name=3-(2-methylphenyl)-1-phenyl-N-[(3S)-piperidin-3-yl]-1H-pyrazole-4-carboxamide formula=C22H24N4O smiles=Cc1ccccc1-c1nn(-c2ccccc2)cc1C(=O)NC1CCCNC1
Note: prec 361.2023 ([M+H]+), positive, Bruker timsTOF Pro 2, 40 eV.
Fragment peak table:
261.1029 <100> (C17H13N2O+)
233.1079 <58> (C16H13N2+)
232.0998 <5> (C16H12N2+)
217.0878 <5> (C16H11N+)
216.0815 <6> (C16H10N+)
130.0658 <8>
104.0501 <5>
84.0811 <13> (C5H10N+)
